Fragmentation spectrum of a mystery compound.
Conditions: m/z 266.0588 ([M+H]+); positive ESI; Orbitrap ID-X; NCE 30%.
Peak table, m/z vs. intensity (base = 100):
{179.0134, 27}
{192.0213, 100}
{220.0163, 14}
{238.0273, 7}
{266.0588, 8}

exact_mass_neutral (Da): 265.0506
Ion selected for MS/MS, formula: C13H13ClNO3+
Peak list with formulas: 238.0273 C11H9ClNO3+; 220.0163 C11H7ClNO2+; 192.0213 C10H7ClNO+
Fragment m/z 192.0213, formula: C10H7ClNO+
Which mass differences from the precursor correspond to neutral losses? C2H4 (ethylene) to 238.0273, C2H6O (ethanol) to 220.0163, C3H6O2 (C3H6O2 (methyl acetate or propionic acid)) to 192.0213
Provide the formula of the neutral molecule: C13H12ClNO3
How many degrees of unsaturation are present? 8
Substructures: ester, benzene ring, pyridine, aryl chloride
Structure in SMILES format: CCOC(=O)COc1ccc(Cl)c2cccnc12
